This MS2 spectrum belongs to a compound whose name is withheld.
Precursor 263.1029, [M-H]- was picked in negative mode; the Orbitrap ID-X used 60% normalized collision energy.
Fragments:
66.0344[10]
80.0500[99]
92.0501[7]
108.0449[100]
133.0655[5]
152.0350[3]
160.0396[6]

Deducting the [M-H]- adduct from the precursor gives 263.1029 + 1.0073 = 264.1102 Da.
5 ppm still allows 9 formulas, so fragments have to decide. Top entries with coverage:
C8H17ClN6O2 +0.1 ppm, 100%
C7H17N6O3P +0.8 ppm, 100%
C13H16N2O4 -3.1 ppm, 100%
Equal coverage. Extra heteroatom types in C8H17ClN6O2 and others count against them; C13H16N2O4 stands (-3.1 ppm, RDBE 7).
Explained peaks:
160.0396 C9H6NO2-, loss of C4H9NO2
108.0449 C6H6NO-, loss of C7H9NO3
92.0501 C6H6N-, loss of C7H9NO4
80.0500 C5H6N-, loss of C8H9NO4
66.0344 C4H4N-, loss of C9H11NO4
Which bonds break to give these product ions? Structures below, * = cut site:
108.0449 *c1ccn(C)c(=O)c1
80.0500 *C1CCN(*)CC1
Taken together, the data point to Cn1ccc(C(=O)N2CCC(C(=O)O)CC2)cc1=O (C13H16N2O4).
